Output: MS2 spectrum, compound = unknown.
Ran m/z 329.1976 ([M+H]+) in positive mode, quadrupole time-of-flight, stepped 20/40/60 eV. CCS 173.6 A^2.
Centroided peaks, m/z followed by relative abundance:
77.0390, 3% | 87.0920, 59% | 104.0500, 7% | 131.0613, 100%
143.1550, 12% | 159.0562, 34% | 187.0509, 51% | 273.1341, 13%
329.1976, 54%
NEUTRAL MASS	328.1899
PRECURSOR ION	C18H25N4O2+
NEUTRAL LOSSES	C4H8 (butene) to 273.1341
FORMULA	C18H24N4O2
GROUPS	amide; tertiary amine; benzene ring; piperazine
SMILES	CC(C)(C)N1CCN(C(=O)Cn2c(=O)cnc3ccccc32)CC1
